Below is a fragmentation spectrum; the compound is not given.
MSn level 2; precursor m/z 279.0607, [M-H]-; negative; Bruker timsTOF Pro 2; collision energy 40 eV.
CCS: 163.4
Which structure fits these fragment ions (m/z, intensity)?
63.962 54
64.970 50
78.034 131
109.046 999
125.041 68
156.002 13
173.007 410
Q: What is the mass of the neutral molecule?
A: 280.0682
Q: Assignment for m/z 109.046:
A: C7H6F-
Q: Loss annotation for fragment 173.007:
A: C6H6N2
Q: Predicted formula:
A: C13H13FN2O2S
Q: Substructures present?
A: sulfonamide, benzene ring, pyridine, aryl fluoride
Q: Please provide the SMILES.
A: Cc1cc(S(=O)(=O)NCc2ccncc2)ccc1F
